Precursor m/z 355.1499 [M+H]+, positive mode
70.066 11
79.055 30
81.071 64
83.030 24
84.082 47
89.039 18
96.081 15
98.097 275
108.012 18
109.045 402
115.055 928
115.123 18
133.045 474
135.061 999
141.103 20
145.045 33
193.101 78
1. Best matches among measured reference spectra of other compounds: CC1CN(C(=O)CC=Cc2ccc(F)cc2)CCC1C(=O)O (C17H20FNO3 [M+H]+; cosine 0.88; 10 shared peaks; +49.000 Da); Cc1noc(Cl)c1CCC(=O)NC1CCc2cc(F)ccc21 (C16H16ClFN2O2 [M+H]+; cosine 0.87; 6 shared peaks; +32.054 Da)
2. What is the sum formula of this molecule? C17H23FN2O3S
3. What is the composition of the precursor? C17H24FN2O3S+
4. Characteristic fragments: 109.045 = fluorobenzyl, 84.082 = tetrahydropyridinium (piperidine type)
5. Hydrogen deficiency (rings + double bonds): 7
6. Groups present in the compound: amide; sulfonamide; benzene ring; piperidine; aryl fluoride
7. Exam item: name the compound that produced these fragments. N-({1-[4-(4-fluorophenyl)but-3-enoyl]piperidin-2-yl}methyl)methanesulfonamide
8. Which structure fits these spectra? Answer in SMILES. CS(=O)(=O)NCC1CCCCN1C(=O)CC=Cc1ccc(F)cc1
9. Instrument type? Bruker timsTOF Pro 2
10. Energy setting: 60 eV
11. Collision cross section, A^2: 180.7
